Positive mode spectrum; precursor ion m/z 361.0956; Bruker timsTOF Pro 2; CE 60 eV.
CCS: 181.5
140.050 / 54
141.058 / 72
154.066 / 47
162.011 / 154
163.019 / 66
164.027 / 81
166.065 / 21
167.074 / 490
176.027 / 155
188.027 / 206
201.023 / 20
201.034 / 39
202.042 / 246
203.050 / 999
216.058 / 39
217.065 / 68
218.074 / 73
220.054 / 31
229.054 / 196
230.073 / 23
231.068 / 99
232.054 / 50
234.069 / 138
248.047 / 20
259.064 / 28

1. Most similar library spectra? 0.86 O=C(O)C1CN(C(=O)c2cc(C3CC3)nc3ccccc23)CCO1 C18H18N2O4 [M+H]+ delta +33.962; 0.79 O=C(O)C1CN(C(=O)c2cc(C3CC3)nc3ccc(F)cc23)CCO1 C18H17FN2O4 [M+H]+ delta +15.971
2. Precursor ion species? [M+H]+
3. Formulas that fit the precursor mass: C18H17ClN2O4 (+1.8 ppm), C21H13FN2O3 (-7.5 ppm), C12H16N4O9 (-9.5 ppm); 122 CHNOPSFCl formulas within 10 ppm
4. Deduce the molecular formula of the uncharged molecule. C18H17ClN2O4
5. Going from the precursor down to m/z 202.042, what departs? C6H9NO4
6. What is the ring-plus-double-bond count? 11
7. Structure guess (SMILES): O=C(O)C1CN(C(=O)c2cc(C3CC3)nc3ccc(Cl)cc23)CCO1
8. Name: 4-(6-chloro-2-cyclopropylquinoline-4-carbonyl)morpholine-2-carboxylic acid
